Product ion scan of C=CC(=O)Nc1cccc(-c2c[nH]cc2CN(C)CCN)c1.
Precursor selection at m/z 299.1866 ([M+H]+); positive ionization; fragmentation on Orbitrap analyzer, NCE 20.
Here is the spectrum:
Major (30-100%): 58.065 [C3H8N+] 75.091 [C3H11N2+] 225.103 [C14H13N2O+]
Minor (0-5%): 87.091 [C4H11N2+] 299.188 [C17H23N4O+]
